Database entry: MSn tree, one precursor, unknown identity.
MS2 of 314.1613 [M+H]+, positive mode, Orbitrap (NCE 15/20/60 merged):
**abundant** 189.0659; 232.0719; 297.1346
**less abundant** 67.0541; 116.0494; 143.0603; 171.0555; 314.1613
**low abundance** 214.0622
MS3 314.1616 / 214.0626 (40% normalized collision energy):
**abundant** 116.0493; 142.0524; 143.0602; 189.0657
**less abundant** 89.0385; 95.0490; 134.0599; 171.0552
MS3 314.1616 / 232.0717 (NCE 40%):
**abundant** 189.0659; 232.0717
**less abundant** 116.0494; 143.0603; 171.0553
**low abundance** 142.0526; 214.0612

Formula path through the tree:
C16H20N5O2+, minus C5H12N2 gives C11H8N3O2+
Formula: C16H19N5O2
Smiles: NC(=O)c1cc(C(=O)NCC(N)C2CC2)nn1-c1ccccc1
